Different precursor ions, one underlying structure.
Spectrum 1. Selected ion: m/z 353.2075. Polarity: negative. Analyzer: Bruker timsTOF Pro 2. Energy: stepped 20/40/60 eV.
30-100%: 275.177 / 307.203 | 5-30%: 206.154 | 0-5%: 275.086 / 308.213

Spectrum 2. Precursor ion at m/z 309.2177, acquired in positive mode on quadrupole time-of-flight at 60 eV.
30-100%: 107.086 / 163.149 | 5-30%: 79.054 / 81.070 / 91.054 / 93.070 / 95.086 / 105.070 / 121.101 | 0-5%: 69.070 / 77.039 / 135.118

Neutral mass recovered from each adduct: 308.2093 from 353.2075 as [M+HCOO]-; 308.2104 from 309.2177 as [M+H]+.
1. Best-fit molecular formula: C17H28N2O3
2. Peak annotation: from the [M+HCOO]- precursor, 308.213 C17H28N2O3-, 307.203 C17H27N2O3-, 275.177 C16H23N2O2-
3. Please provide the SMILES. COCC(NC(=O)C12CC3CC(C)(CC(C)(C3)C1)C2)C(N)=O
